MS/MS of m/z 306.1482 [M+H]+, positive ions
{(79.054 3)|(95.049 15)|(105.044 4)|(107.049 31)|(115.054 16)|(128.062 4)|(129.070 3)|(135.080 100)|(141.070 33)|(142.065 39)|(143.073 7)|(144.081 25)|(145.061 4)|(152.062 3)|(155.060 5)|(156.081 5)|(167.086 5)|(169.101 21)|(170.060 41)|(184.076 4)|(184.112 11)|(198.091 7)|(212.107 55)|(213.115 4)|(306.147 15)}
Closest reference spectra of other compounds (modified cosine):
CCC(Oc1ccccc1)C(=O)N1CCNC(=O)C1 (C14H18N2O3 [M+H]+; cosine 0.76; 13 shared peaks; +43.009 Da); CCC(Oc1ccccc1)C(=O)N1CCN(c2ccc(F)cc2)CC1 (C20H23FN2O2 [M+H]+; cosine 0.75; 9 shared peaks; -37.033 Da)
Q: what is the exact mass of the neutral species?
305.1416
Molecular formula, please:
C20H19NO2
In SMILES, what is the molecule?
CCC(Oc1ccccc1)C(=O)Nc1cccc2ccccc12
Which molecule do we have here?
N-(1-naphthyl)-2-phenoxybutanamide
Which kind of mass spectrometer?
Orbitrap ID-X
Energy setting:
merged NCE 20/30/60
